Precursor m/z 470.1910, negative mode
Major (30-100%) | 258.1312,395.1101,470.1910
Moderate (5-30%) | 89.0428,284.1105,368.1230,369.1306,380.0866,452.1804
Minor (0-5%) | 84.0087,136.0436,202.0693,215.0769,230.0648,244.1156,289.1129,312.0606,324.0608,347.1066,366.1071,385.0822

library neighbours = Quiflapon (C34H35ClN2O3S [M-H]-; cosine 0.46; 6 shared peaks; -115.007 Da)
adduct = [M-H]-
candidate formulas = C19H31FN7O2PS (+0.2 ppm), C18H32F6NO4P (+2.0 ppm), C27H34ClNO2S (-3.4 ppm); 101 CHNOPSFCl formulas within 5 ppm
formula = C27H34ClNO2S
neutral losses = H2O (water) to 452.1804
smiles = CC(C)c1ccc2c(c1)c(SC(C)(C)C)c(CC(C)(C)C(=O)O)n2Cc1ccc(Cl)cc1
instrument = Orbitrap ID-X
collision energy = merged NCE 20/30/60
